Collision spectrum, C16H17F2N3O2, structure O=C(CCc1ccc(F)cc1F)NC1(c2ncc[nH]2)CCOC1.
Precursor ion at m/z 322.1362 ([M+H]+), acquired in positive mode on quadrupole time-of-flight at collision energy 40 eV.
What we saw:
137.0718 100
109.0769 47
141.0521 18 C8H7F2+
127.0364 16 C7H5F2+
109.0405 8
108.0689 8
119.0614 7
95.0610 6
107.0614 5
186.0736 5 C9H10F2NO+
81.0451 3 C4H5N2+
121.0461 2
